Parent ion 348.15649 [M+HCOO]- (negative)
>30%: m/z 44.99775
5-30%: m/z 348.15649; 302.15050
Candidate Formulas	C16H21N3O3 (0.0 ppm), C14H23F2N3S (+0.7 ppm), C13H25ClF3NO (+2.0 ppm), C11H22ClN7O (+2.8 ppm), C10H22N7O2P (+3.4 ppm); 11 CHNOPSFCl formulas within 5 ppm
Formula	C16H21N3O3
Smiles	c1ccccc1N1CC(NC(=O)NCC2CCCO2)CC1=O
Instrument	Orbitrap ID-X
Collision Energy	NCE 15
